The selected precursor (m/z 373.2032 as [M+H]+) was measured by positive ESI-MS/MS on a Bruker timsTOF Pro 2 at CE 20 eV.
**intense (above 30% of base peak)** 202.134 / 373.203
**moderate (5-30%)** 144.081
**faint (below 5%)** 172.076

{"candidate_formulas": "C23H24N4O (+2.5 ppm), C22H28O5 (+6.0 ppm), C15H31ClF2N4S (+8.9 ppm), C23H29FOS (+9.7 ppm); 60 CHNOPSFCl formulas within 10 ppm", "formula": "C23H24N4O", "precursor_ion": "C23H25N4O+", "fragments": "202.134 C12H16N3+, 172.076 C11H10NO+, 144.081 C10H10N+", "smiles": "C(=O)(Cc1c[nH]c2c(C)cccc12)N1CCCN(c2ccccc2C#N)CC1"}
